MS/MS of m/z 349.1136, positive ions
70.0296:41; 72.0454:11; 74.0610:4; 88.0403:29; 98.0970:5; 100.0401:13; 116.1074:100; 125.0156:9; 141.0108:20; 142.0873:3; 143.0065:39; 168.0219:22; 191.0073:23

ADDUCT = [M+H]+
NEUTRAL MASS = 348.1052
CANDIDATE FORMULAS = C15H24O5S2 (-0.6 ppm), C15H19ClF2N2O3 (+3.2 ppm), C12H17FN4O7 (-5.2 ppm); 101 CHNOPSFCl formulas within 10 ppm
FORMULA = C15H19ClF2N2O3
FRAGMENTS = 116.1074 C6H14NO+, 88.0403 C3H6NO2+, 70.0296 C3H4NO+
SMILES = CCC1COCCN1C(=O)NCc1cc(Cl)ccc1OC(F)F
NAME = N-{[5-chloro-2-(difluoromethoxy)phenyl]methyl}-3-ethylmorpholine-4-carboxamide
INSTRUMENT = Bruker timsTOF Pro 2
COLLISION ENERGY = 40 eV
CCS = 176.5
